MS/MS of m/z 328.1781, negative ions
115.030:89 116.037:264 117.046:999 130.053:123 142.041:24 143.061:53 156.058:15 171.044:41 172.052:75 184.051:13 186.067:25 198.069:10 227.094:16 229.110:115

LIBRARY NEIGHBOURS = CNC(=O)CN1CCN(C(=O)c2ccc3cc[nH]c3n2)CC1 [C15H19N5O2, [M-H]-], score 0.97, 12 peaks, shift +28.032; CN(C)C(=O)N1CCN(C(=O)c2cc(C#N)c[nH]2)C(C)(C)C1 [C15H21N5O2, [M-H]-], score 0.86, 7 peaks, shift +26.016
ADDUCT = [M-H]-
CANDIDATE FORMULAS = C17H23N5O2 (+0.6 ppm), C13H28FNO7 (+1.2 ppm), C11H29Cl2N7 (-2.3 ppm), C12H23F4N5O (+4.6 ppm), C11H28ClN5O4 (+7.3 ppm); 26 CHNOPSFCl formulas within 10 ppm
FORMULA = C17H23N5O2
GROUPS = amide; tertiary amine; pyridine; piperazine
NAME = N-(propan-2-yl)-2-(4-{1H-pyrrolo[2,3-b]pyridine-6-carbonyl}piperazin-1-yl)acetamide
SMILES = CC(C)NC(=O)CN1CCN(C(=O)c2ccc3cc[nH]c3n2)CC1
INSTRUMENT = Bruker timsTOF Pro 2
COLLISION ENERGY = 60 eV
CCS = 187.8
